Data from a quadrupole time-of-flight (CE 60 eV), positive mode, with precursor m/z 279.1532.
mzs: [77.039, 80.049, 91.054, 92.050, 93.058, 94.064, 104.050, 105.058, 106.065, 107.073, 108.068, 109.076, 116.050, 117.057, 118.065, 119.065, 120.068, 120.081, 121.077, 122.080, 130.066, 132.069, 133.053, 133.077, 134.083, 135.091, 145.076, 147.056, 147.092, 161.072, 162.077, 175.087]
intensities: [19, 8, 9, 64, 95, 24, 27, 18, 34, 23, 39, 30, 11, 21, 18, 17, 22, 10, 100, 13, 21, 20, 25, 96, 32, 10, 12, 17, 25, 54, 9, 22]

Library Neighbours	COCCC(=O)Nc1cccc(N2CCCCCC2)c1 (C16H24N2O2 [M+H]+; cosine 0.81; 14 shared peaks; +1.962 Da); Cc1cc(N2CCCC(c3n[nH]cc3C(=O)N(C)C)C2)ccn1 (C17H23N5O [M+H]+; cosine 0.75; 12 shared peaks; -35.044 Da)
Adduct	[M+H]+
Neutral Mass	278.1453
Candidate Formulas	C15H22N2OS (+2.3 ppm), C13H27O2PS (-3.6 ppm), C7H18F4N6O (-6.8 ppm), C7H19ClN10 (-8.4 ppm); 18 CHNOPSFCl formulas within 10 ppm
Formula	C15H22N2OS
Fragments	161.072 C9H9N2O+, 133.077 C8H9N2+, 121.077 C7H9N2+, 108.068 C6H8N2+, 106.065 C7H8N+, 104.050 C7H6N+, 93.058 C6H7N+, 92.050 C6H6N+
Smiles	CSCC(=O)Nc1cccc(N2CCCCCC2)c1
